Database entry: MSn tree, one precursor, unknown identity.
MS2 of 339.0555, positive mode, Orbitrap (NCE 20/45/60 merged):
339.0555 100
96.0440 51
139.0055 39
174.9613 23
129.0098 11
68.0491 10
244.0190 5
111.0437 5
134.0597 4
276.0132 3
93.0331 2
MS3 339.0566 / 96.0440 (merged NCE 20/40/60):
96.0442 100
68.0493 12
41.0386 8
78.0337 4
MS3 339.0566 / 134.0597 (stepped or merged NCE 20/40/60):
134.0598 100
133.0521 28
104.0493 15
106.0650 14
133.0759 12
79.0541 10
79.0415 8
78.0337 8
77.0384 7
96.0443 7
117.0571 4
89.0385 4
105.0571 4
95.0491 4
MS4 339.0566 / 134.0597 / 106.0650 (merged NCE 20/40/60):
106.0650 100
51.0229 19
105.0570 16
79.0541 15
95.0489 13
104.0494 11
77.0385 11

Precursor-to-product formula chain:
C15H16ClN2O3S+, minus C10H10ClNO2S gives C5H6NO+
C15H16ClN2O3S+, minus C7H8ClNO2S gives C8H8NO+, minus CO gives C7H8N+
adduct	[M+H]+
formula	C15H15ClN2O3S
smiles	O=S(=O)(c1ccccc1Cl)N1CC(COc2cccnc2)C1
